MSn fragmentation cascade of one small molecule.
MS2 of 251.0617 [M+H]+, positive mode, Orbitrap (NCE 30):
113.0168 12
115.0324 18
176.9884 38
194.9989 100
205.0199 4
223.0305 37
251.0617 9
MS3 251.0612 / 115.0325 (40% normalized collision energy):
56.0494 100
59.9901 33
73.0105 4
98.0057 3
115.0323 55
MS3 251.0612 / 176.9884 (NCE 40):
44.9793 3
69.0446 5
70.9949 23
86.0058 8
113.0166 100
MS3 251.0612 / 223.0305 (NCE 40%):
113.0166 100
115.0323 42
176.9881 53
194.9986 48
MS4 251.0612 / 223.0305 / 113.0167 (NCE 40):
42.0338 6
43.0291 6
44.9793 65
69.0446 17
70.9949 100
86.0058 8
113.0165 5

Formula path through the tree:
C8H16N2O3PS+, minus C4H9O3P gives C4H7N2S+
C8H16N2O3PS+, minus C4H10O gives C4H6N2O2PS+
C8H16N2O3PS+, minus C2H4 gives C6H12N2O3PS+, minus C2H7O3P gives C4H5N2S+
{"formula": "C8H15N2O3PS", "smiles": "CCOP(=O)(Cc1csc(N)n1)OCC"}
